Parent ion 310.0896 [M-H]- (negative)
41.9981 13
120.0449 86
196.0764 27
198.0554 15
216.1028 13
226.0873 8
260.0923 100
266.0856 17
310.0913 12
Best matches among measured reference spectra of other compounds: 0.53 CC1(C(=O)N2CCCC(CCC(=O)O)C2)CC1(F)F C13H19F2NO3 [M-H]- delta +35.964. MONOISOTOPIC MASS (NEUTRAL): 311.0969. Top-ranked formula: C15H15F2NO4. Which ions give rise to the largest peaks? 260.0923 C14H14NO4-; 216.1028 C13H14NO2-; 198.0554 C12H8NO2-; 196.0764 C13H10NO-; 120.0449 C7H6NO-. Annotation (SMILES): C1(F)(F)C2CCCOC21CNC(=O)c1cccc(C(=O)O)c1. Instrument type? Orbitrap ID-X. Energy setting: NCE 30%.
